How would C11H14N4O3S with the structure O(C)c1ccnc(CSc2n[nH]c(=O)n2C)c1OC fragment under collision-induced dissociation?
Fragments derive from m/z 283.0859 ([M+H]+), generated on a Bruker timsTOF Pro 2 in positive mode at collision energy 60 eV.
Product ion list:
**big peaks (above 30% of base peak)** 138.056 [C7H8NO2+]; 136.040 [C7H6NO2+]; 110.060 [C6H8NO+]; 92.050 [C6H6N+]
**mid-size peaks (5-30%)** 152.071 [C8H10NO2+]; 122.061 [C7H8NO+]; 109.052; 108.045 [C6H6NO+]; 106.066 [C7H8N+]; 94.066 [C6H8N+]; 80.050 [C5H6N+]; 65.039
